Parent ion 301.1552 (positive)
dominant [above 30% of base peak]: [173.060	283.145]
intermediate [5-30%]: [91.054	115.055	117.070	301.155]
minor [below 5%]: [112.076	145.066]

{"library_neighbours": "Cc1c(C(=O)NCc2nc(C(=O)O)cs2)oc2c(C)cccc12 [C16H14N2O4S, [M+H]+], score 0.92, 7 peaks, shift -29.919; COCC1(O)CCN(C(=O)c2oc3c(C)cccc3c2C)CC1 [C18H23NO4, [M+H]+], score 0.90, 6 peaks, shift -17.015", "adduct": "[M+H]+", "neutral_mass": "300.1474", "candidate_formulas": "C12H23F3N2OS (-1.3 ppm), C17H20N2O3 (+1.8 ppm), C17H20F4 (-7.3 ppm), C17H23ClF2 (+7.6 ppm), C14H24N2O3S (-9.5 ppm); 33 CHNOPSFCl formulas within 10 ppm", "formula": "C17H20N2O3", "smiles": "C1(CNC(=O)c2coc3cc(C)c(C)cc23)CCCC(=O)N1", "name": "5,6-dimethyl-N-{[(2R)-6-oxopiperidin-2-yl]methyl}-1-benzofuran-3-carboxamide", "instrument": "Bruker timsTOF Pro 2", "collision_energy": "20/40/60 eV combined", "ccs": "177.7"}
